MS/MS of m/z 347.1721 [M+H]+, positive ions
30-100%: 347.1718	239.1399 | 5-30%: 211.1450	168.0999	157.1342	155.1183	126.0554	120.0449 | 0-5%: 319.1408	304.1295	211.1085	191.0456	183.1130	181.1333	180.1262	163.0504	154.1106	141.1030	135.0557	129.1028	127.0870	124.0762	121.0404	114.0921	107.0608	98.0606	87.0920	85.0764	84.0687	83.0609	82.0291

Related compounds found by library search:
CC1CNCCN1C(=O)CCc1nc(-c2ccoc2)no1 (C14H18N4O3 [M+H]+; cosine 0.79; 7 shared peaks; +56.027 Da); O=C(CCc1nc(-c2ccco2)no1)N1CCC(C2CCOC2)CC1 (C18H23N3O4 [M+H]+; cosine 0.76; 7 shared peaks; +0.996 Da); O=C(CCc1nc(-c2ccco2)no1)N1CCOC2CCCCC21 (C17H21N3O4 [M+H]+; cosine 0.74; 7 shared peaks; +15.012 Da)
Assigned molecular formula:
C17H22N4O4
Which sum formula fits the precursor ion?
C17H23N4O4+
Q: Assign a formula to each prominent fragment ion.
211.1450 C11H19N2O2+, 183.1130 C9H15N2O2+, 163.0504 C8H7N2O2+, 157.1342 C8H17N2O+, 155.1183 C8H15N2O+, 120.0449 C7H6NO+, 98.0606 C5H8NO+, 84.0687 C4H8N2+
How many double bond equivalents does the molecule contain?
9
Structure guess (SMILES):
O=C(CCc1nc(-c2ccco2)no1)N1CCN(C2CCOC2)CC1
Known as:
3-[3-(furan-2-yl)-1,2,4-oxadiazol-5-yl]-1-[4-(oxolan-3-yl)piperazin-1-yl]propan-1-one
Which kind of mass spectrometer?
Bruker timsTOF Pro 2
CE:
stepped 20/40/60 eV
CCS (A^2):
172.5
